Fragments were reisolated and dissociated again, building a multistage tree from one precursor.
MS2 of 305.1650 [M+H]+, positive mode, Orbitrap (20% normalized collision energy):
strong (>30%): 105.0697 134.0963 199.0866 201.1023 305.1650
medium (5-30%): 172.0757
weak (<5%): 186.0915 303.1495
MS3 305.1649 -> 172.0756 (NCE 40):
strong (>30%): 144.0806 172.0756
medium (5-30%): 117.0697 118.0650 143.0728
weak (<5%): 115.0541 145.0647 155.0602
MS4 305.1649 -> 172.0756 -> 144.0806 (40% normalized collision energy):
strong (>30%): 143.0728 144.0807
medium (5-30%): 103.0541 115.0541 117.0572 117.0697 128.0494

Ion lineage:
C20H21N2O+ -(C9H11N)-> C11H10NO+ -(CO)-> C10H10N+
{"formula": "C20H20N2O", "smiles": "Cc1ccc(CN2CCc3[nH]c4ccccc4c(=O)c3C2)cc1"}
